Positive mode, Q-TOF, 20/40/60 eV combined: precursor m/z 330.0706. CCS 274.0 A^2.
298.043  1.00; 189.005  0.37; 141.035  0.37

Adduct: [M+H]+
Formula: C14H20BrNO3
Groups: amide; methoxy; furan; aryl bromide
Smiles: COC1(CNC(=O)c2oc(Br)cc2C)CCCCC1
